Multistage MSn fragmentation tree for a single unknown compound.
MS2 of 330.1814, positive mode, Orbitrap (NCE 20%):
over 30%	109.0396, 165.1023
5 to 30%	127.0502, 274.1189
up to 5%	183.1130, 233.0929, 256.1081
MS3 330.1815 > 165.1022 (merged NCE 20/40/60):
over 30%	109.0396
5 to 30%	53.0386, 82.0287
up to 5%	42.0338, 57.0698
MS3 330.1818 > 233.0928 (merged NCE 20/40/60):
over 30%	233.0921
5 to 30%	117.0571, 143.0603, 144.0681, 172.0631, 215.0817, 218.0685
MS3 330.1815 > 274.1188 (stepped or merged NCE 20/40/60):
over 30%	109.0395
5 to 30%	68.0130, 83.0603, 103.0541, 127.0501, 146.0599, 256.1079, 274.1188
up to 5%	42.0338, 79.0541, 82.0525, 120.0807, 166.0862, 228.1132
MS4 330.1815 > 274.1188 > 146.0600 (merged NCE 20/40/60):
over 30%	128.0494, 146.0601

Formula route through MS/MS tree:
C18H24N3O3+ -(C9H11NO2)-> C9H13N2O+
C18H24N3O3+ -(C6H11N)-> C12H13N2O3+
C18H24N3O3+ -(C4H8)-> C14H16N3O3+ -(C5H8N2O2)-> C9H8NO+
adduct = [M+H]+
formula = C18H23N3O3
smiles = Cc1c(C(=O)NCC(C(=O)O)c2ccccc2)cnn1C(C)(C)C
